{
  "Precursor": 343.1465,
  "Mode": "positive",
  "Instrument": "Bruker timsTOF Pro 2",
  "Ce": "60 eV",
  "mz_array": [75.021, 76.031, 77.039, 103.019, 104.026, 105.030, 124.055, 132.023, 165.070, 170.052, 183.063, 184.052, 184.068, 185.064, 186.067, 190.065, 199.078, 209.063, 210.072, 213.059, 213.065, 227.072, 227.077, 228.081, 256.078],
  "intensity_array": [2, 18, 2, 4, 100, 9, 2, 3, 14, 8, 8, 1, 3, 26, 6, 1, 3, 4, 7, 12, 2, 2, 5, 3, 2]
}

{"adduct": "[M+H]+", "formula": "C19H19FN2O3", "name": "N-(3-fluoro-2-methylphenyl)-4-(morpholine-4-carbonyl)benzamide", "smiles": "Cc1c(F)cccc1NC(=O)c1ccc(C(=O)N2CCOCC2)cc1"}
